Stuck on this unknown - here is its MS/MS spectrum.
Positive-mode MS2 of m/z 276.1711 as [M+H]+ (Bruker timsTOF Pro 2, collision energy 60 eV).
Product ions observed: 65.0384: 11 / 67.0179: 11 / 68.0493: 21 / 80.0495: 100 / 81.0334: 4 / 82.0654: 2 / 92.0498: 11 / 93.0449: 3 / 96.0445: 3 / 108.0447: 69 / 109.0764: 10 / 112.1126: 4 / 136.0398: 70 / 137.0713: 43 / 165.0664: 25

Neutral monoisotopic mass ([M+H]+): 276.1711 - 1.0073 = 275.1638 Da
Neutral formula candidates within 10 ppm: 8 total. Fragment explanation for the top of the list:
C8H21N9S -0.9 ppm, 34%
C15H21N3O2 +1.6 ppm, 92%
C12H22FN3O3 -2.5 ppm, 38%
C8H18FN9O +7.2 ppm, 70%
best_formula=C15H21N3O2 ppm_error=+1.6 rdbe=7
Annotated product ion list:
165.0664 C8H9N2O2+, loss of C7H13N
137.0713 C7H9N2O+, loss of C8H13NO
136.0398 C7H6NO2+, loss of C8H16N2
108.0447 C6H6NO+, loss of C9H16N2O
80.0495 C5H6N+, loss of C10H16N2O2
Structural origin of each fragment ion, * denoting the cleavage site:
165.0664 *C(=O)c1c(C)c(C)nn(C)c1=O
137.0713 *c1c(C)c(C)nn(C)c1=O
Taken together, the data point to Cc1nn(C)c(=O)c(C(=O)N2CC3CCCC3C2)c1C (C15H21N3O2).
